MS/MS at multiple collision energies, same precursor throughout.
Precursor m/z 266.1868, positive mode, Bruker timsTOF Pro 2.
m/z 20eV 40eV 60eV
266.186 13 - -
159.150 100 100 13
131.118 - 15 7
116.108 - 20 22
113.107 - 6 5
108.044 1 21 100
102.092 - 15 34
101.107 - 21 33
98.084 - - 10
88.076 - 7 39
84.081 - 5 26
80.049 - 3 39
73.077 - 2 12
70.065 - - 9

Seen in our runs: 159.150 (C8H19N2O+) tops the low-energy scan, 108.044 (C6H6NO+) tops the high-energy scan.
Adduct: [M+H]+
Formula: C14H23N3O2
Smiles: Cc1cc[nH]c1C(=O)N1CCCN(C(C)CO)CC1
Name: 2-[4-(3-methyl-1H-pyrrole-2-carbonyl)-1,4-diazepan-1-yl]propan-1-ol
